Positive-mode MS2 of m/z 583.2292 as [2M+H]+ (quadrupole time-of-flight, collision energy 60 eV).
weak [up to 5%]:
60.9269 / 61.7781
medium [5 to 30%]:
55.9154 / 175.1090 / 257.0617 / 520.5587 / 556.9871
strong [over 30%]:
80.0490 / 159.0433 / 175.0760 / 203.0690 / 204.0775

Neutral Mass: 291.1107
Precursor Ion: C30H35N2O10+
Formula: C15H17NO5
Rdbe: 8
Groups: carboxylic acid; amide; benzene ring
Smiles: CC(NC(=O)C1CC1c1ccc2c(c1)OCCO2)C(=O)O
